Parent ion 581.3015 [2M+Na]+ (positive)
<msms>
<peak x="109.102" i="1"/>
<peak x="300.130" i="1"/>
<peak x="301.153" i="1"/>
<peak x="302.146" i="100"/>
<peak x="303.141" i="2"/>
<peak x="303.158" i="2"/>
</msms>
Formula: C12H20F3N3O
Smiles: CC1CC1NC(=O)N1CCN(CC(F)(F)F)C(C)C1
Instrument: Bruker timsTOF Pro 2
Collision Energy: 40 eV
Ccs: 246.3
